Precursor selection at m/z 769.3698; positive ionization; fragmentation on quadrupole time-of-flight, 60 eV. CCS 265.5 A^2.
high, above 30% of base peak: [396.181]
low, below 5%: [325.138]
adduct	[2M+Na]+
formula	C19H24FN5O2
